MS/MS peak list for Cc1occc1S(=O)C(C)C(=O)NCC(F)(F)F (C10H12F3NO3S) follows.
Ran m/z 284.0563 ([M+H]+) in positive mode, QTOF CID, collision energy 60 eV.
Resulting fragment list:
MAJOR (30-100%) at m/z 79.023 [C2H7OS+] 106.010 [C3H2F2NO+] 113.007 134.042 154.048 [C5H7F3NO+].
MODERATE (5-30%) at m/z 77.006 [C2H5OS+] 81.034 [C5H5O+] 82.042 [C5H6O+] 82.996 85.012 86.062 [C4H8NO+] 126.017 126.055 129.001 136.037 [C5H5F3N+] 155.056.
Ion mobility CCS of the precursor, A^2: 151.5
